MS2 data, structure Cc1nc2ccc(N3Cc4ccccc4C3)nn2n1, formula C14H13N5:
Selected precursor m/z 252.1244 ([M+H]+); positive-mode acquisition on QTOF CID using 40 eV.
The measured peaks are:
# MZ	Abund (%)
91.0551	10
94.0411	8
95.0487	8
108.0566	5
116.0503	9
117.0581	14
118.0658	38
128.0624	2
135.0672	100
142.0535	3
143.0614	43
156.0819	5
181.0779	2
252.1255	5
